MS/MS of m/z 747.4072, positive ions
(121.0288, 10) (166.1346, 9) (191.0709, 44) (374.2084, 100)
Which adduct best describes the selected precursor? [2M+H]+
Which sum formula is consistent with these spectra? C20H27N3O4
Equivalents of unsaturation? 9
SMILES: O=C(c1ccc(OC2CCOC2)cc1)N1CCC(N2CCCNC2=O)CC1
Instrument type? Bruker timsTOF Pro 2
CE: stepped 20/40/60 eV
Collision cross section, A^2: 274.2
